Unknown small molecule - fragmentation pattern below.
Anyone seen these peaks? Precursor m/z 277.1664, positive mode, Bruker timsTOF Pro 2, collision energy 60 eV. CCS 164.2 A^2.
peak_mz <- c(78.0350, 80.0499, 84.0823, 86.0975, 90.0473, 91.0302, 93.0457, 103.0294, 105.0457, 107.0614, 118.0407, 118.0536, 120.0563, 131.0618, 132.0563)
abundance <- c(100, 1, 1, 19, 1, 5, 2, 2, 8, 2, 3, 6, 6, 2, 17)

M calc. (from [M+H]+): 277.1664 - 1.0073 = 276.1591 Da
8 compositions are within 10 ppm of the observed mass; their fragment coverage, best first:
C14H20N4O2 +1.8 ppm, 100%
C11H21FN4O3 -2.3 ppm, 13%
C9H21ClN8 +4.9 ppm, 13%
Of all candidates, C14H20N4O2 explains the product ions best (+1.8 ppm, RDBE 7).
Here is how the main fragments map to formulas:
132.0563 C7H6N3+, loss of C7H15NO2
120.0563 C6H6N3+, loss of C8H15NO2
91.0302 C5H3N2+, loss of C9H18N2O2
86.0975 C5H12N+, loss of C9H9N3O2
78.0350 C5H4N+, loss of C9H17N3O2
Q: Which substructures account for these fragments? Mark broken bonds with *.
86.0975 *CN(CC)CC
78.0350 *c1cccnc1
Solution: 4-[3-(diethylamino)propyl]-3-(pyridin-3-yl)-4,5-dihydro-1,2,4-oxadiazol-5-one (C14H20N4O2), SMILES CCN(CC)CCCn1c(-c2cccnc2)noc1=O.
